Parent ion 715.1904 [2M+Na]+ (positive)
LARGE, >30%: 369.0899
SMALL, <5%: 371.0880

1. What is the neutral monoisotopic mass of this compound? 346.0999
2. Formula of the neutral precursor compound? C14H19FN2O5S
3. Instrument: Bruker timsTOF Pro 2
4. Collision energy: stepped 20/40/60 eV
5. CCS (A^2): 245.4
